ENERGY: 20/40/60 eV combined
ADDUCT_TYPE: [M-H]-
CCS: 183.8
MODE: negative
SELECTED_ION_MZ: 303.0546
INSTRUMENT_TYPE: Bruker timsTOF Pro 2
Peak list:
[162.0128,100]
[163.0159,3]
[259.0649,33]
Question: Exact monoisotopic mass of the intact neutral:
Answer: 304.0630
Question: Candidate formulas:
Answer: C13H12N4O3S (-3.7 ppm), C9H14ClN6O2P (+4.7 ppm), C10H19ClF2N2S2 (-9.0 ppm); 69 CHNOPSFCl formulas within 10 ppm
Question: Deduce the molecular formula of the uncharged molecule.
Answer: C13H12N4O3S
Question: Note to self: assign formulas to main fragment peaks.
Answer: 259.0649 C12H11N4OS-; 162.0128 C7H4N3S-
Question: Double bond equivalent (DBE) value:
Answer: 10
Question: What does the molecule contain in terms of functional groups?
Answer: carboxylic acid, amide, pyrrolidine, thiazole, pyrimidine
Question: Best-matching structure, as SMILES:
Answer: O=C(O)C1CCCN1C(=O)c1cnc(-c2ncccn2)s1
